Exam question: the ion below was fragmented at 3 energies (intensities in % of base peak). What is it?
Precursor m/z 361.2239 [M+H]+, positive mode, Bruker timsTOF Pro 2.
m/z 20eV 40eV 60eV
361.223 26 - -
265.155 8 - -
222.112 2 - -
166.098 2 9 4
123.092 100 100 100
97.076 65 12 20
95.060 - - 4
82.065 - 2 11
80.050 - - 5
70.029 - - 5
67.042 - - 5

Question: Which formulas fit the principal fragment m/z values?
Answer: 123.092 C7H11N2+, 97.076 C5H9N2+
Question: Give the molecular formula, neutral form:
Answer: C19H28N4O3
Question: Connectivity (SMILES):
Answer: COc1ccc(CCCNC(=O)NC(C)c2cnn(C)c2C)cc1OC
